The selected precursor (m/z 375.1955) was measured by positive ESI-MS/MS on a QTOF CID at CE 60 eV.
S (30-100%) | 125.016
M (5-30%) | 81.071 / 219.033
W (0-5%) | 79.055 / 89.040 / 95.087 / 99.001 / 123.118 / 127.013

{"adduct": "[M+H]+", "formula": "C20H27ClN4O", "rdbe": "9", "smiles": "CC1(C)CC(NC(=O)c2cnn(Cc3ccccc3Cl)c2)CC(C)(C)N1"}
